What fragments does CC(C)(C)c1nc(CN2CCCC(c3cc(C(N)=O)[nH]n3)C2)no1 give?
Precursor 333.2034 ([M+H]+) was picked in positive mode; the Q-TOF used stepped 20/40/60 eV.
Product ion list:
m/z 190.099 h 999, m/z 207.125 h 565, m/z 333.203 h 333, m/z 147.057 h 76, m/z 316.178 h 72, m/z 135.093 h 63, m/z 91.055 h 43, m/z 134.097 h 41
Collision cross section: 190.7
